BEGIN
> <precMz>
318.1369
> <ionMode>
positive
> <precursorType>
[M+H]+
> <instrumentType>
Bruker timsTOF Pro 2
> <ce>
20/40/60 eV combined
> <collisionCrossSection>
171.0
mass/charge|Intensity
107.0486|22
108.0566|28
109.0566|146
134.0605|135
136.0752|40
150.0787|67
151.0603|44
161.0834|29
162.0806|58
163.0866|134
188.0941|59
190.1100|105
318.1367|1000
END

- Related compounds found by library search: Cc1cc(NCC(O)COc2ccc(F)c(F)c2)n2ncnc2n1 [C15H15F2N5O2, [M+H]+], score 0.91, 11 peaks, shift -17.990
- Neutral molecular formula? C15H16FN5O2
- Major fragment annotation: 136.0752 C8H10NO+; 134.0605 C8H8NO+
- Proposed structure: Cc1cc(NCC(O)COc2cccc(F)c2)n2ncnc2n1
